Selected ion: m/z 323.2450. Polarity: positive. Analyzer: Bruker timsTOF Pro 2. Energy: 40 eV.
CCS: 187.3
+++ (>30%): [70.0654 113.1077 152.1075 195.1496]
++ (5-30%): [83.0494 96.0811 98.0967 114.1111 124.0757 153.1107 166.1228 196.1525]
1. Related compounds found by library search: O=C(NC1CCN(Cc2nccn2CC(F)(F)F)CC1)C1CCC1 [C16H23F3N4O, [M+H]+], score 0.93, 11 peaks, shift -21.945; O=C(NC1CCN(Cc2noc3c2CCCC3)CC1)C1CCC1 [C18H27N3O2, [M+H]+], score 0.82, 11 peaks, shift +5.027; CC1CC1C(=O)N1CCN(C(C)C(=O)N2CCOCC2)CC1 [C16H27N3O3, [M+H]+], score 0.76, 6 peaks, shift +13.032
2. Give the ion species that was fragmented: [M+H]+
3. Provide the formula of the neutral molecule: C17H30N4O2
4. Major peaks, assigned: 195.1496 C11H19N2O+, 152.1075 C9H14NO+, 113.1077 C6H13N2+, 98.0967 C6H12N+, 70.0654 C4H8N+
5. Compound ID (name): N-{1-[2-(4-methylpiperazin-1-yl)-2-oxoethyl]piperidin-4-yl}cyclobutanecarboxamide
6. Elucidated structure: N1(CC(=O)N2CCN(C)CC2)CCC(NC(=O)C2CCC2)CC1
